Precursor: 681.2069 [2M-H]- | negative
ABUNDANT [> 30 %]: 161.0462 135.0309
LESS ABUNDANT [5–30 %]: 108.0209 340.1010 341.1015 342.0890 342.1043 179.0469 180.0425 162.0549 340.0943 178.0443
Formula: C15H15N7OS
Precursor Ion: C30H29N14O2S2-
Smiles: CCc1cc2c(NC(C)c3nnc4c(=O)[nH]ccn34)ncnc2s1
Name: 3-[1-({6-ethylthieno[2,3-d]pyrimidin-4-yl}amino)ethyl]-7H,8H-[1,2,4]triazolo[4,3-a]pyrazin-8-one
Instrument: Bruker timsTOF Pro 2
Collision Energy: 60 eV
Ccs: 261.1
